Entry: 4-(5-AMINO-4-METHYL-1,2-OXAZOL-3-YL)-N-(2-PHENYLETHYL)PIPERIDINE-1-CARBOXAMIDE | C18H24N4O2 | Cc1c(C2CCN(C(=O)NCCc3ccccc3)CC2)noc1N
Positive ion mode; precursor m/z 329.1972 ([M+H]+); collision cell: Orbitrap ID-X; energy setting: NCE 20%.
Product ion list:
329.197; 12 (C18H25N4O2+) | 297.160; 10 (C18H21N2O2+) | 236.107; 4 | 224.108; 4 | 208.108; 100 (C10H14N3O2+) | 188.071; 3 | 182.129; 45 (C9H16N3O+) | 165.102; 94 (C9H13N2O+) | 139.087; 3 (C7H11N2O+) | 84.081; 2 (C5H10N+)
